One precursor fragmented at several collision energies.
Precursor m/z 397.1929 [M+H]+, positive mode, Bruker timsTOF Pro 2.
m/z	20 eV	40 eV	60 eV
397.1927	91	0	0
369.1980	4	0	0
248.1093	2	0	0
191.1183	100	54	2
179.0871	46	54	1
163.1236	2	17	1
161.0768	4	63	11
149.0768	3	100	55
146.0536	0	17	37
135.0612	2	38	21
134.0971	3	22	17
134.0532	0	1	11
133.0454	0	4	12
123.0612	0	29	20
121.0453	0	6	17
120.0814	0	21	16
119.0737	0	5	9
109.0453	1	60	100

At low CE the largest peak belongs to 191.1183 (C11H15N2O+); by high CE, 109.0453 (C7H6F+) is largest.
1. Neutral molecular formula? C23H25FN2O3
2. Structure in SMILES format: Cc1ccc(N2CCN(C(=O)C3(c4cccc(F)c4)CCOCC3)CC2=O)cc1
